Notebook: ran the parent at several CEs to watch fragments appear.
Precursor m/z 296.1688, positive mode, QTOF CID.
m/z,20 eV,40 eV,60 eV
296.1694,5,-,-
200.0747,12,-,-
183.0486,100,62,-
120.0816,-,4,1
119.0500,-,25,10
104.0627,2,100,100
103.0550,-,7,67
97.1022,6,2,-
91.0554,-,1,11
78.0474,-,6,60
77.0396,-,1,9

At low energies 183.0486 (C9H11O2S+) dominates the spectrum; 104.0627 (C8H8+) does so at high energies.
Q: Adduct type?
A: [M+H]+
Q: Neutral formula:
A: C16H25NO2S
Q: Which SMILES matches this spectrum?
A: N(Cc1cccc(CS(C)(=O)=O)c1)C(CC)C1CCC1
Q: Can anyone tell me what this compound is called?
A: (1-cyclobutylpropyl)({[3-(methanesulfonylmethyl)phenyl]methyl})amine
